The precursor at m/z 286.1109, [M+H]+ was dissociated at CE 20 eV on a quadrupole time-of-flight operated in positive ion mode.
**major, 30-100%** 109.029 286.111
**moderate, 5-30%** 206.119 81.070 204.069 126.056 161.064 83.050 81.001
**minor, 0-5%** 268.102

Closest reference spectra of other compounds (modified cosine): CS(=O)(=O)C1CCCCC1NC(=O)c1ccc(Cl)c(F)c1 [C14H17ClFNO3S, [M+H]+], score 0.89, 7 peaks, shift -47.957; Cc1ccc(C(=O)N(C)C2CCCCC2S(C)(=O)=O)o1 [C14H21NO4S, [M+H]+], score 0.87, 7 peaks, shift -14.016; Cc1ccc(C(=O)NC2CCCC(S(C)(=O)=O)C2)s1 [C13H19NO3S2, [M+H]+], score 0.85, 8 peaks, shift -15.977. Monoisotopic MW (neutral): 285.1035. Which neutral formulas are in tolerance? C13H19NO4S (+0.5 ppm), C10H20FNO5S (-3.5 ppm), C8H20ClN5O2S (+3.5 ppm), C15H21Cl2N (-5.2 ppm), C11H18F3NO2S (+9.1 ppm); 29 CHNOPSFCl formulas within 10 ppm. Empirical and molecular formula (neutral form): C13H19NO4S. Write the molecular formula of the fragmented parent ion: C13H20NO4S+. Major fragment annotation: 206.119 C12H16NO2+; 204.069 C8H14NO3S+; 161.064 C7H13O2S+; 126.056 C6H8NO2+; 109.029 C6H5O2+; 83.050 C5H7O+; 81.070 C6H9+; 81.001 CH5O2S+. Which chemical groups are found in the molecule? amide, sulfone, furan. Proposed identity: N-[(1R,2R)-2-methanesulfonylcyclohexyl]-5-methylfuran-2-carboxamide. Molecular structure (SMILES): Cc1ccc(C(=O)NC2CCCCC2S(C)(=O)=O)o1.
